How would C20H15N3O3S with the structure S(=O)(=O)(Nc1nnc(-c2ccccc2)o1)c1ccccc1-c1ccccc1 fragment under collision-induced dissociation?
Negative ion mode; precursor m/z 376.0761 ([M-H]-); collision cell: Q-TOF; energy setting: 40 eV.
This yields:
103.968 7
153.071 100 C12H9-
159.044 9
193.077 4
217.033 20 C12H9O2S-
257.040 75
